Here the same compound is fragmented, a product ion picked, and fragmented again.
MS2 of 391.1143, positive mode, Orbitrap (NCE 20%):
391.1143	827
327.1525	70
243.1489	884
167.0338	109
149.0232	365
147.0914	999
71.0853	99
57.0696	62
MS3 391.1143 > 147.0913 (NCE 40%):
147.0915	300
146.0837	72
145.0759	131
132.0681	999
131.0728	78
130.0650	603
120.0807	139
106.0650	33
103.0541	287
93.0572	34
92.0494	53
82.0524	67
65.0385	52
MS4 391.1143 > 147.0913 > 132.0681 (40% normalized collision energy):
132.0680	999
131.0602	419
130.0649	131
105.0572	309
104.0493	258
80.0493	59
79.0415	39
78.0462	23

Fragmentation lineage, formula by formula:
C19H23N2O3S2+ -(C10H12O3S2)-> C9H11N2+ -(CH3)-> C8H8N2+
State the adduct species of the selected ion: [M+H]+
Determine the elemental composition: C19H22N2O3S2
Write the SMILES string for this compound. O=C(Nc1ccc2c(c1)CCCN2S(=O)(=O)c1cccs1)C1CCCC1
